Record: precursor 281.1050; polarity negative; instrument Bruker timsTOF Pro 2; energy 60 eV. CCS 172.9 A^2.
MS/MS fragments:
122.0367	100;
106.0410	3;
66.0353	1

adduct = [M-H]-
formula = C15H14N4O2
smiles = Cc1ccc(-c2cc(C(=O)Nc3cc(C)n[nH]3)on2)cc1
